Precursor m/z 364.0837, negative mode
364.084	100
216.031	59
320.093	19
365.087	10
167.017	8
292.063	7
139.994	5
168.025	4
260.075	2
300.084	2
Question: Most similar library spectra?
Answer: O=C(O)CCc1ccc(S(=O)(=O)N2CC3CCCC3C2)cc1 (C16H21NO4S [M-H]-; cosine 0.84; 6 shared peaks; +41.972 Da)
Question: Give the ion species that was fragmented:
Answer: [M-H]-
Question: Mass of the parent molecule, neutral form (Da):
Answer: 365.0909
Question: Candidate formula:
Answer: C15H18F3NO4S
Question: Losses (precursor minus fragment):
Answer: CO2 (carbon dioxide) to 320.093
Question: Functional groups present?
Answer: carboxylic acid, sulfonamide, benzene ring, piperidine, trifluoromethyl
Question: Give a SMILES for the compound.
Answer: O=C(O)CCc1ccc(S(=O)(=O)N2CCCC(C(F)(F)F)C2)cc1
Question: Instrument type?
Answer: Bruker timsTOF Pro 2
Question: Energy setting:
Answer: 20/40/60 eV combined
Question: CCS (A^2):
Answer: 181.1
